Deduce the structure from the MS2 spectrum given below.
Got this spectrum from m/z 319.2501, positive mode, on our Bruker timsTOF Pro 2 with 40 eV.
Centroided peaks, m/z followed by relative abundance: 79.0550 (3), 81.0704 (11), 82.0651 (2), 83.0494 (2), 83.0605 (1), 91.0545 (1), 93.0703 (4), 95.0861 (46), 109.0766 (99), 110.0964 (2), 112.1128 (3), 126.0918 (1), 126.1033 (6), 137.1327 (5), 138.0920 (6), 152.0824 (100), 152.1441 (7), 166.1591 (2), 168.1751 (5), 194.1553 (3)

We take [M+H]+, so the intact neutral weighs 319.2501 - 1.0073 = 318.2428 Da.
Candidate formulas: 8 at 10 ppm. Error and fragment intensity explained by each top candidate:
C15H31FN4O2 -0.9 ppm, 31%
C18H30N4O +2.7 ppm, 100%
C11H27FN10 +7.6 ppm, 63%
Evidence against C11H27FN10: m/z 194.1553 is matched only by C12H20NO+ from C18H30N4O.
With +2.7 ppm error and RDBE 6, C18H30N4O fits the fragments better than the alternatives.
Breaking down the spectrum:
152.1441 C10H18N+, loss of C8H13N3O
152.0824 C7H10N3O+, loss of C11H21N
138.0920 C8H12NO+, loss of C10H19N3
126.1033 C6H12N3+, loss of C12H19NO
109.0766 C6H9N2+, loss of C12H22N2O
95.0861 C7H11+, loss of C11H20N4O
81.0704 C6H9+, loss of C12H22N4O
Our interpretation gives N-[2-(1-methyl-1H-pyrazol-4-yl)ethyl]-1-(propan-2-yl)-2-azaspiro[3.5]nonane-2-carboxamide (C18H30N4O): CC(C)C1N(C(=O)NCCc2cnn(C)c2)CC12CCCCC2
